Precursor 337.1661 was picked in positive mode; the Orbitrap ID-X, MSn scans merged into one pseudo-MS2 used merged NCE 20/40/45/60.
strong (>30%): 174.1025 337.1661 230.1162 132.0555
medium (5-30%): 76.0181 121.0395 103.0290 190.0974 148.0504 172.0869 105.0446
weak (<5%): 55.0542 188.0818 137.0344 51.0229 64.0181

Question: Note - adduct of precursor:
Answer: [M+H]+
Question: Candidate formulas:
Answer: C19H20N4O2 (+0.6 ppm), C15H25FO7 (+1.2 ppm), C19H28OS2 (+2.0 ppm), C9H21FN10OS (-4.9 ppm); 23 CHNOPSFCl formulas within 5 ppm
Question: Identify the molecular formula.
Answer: C19H20N4O2
Question: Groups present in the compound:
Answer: benzene ring; pyridine; pyrrolidine
Question: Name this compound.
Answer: 4-{5-[(3-METHYLPHENOXY)METHYL]-1,2,4-OXADIAZOL-3-YL}-2-(PYRROLIDIN-1-YL)PYRIDINE
Question: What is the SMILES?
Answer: Cc1cccc(OCc2nc(-c3ccnc(N4CCCC4)c3)no2)c1
